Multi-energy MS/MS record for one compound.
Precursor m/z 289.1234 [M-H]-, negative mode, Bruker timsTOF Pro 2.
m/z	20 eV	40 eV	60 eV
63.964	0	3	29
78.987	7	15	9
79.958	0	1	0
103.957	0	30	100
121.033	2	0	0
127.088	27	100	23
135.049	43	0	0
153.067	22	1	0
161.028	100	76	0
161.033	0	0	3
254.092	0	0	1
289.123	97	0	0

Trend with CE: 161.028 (C6H9O3S-) dominant early, 103.957 (C2O3S-) dominant late.
Q: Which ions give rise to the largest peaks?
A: 161.028 C6H9O3S-, 153.067 C7H9N2O2-, 135.049 C5H11O2S-, 127.088 C6H11N2O-, 103.957 C2O3S-, 78.987 CH3O2S-, 63.964 O2S-
Q: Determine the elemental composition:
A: C12H22N2O4S
Q: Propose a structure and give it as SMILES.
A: C(C)(C)CS(=O)(=O)CC(=O)N1CCCC(C(N)=O)C1
